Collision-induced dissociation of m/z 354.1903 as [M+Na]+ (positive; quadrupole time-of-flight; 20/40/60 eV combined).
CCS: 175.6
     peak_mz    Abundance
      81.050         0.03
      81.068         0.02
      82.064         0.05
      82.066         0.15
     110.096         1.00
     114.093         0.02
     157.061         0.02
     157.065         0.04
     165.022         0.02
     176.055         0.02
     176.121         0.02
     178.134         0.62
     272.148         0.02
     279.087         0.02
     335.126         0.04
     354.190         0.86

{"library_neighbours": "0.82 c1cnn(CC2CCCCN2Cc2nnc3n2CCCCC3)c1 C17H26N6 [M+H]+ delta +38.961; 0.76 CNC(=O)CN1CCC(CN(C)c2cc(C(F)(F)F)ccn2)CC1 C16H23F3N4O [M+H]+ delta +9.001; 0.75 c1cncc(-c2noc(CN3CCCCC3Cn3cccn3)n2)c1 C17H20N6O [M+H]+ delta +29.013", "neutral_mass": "331.2008", "formula": "C17H25N5O2", "fragments": "178.134 C10H16N3+, 110.096 C7H12N+, 82.066 C5H8N+, 82.064 C3H9NNa+", "rdbe": "8", "groups": "tertiary amine, piperidine, pyrazole", "smiles": "c1ccn(CC2CCCCN2Cc2noc(C3CCOCC3)n2)n1", "name": "1-{[5-(oxan-4-yl)-1,2,4-oxadiazol-3-yl]methyl}-2-[(1H-pyrazol-1-yl)methyl]piperidine"}
